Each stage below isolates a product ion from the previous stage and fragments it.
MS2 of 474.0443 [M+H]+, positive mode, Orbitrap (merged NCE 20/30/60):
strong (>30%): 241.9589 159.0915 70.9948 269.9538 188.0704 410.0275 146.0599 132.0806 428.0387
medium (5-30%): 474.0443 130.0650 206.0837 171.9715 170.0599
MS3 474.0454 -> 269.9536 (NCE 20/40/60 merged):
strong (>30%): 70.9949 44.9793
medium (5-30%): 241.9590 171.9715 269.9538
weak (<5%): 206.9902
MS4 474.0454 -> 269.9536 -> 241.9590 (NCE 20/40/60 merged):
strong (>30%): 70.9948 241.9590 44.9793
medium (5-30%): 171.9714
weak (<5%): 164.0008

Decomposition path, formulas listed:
C22H18Cl2N3O3S+ -(C11H12N2O2)-> C11H6Cl2NOS+ -(CO)-> C10H6Cl2NS+
formula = C22H17Cl2N3O3S
smiles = O=C(Cc1csc(-c2c(Cl)cccc2Cl)n1)NC(Cc1c[nH]c2ccccc12)C(=O)O
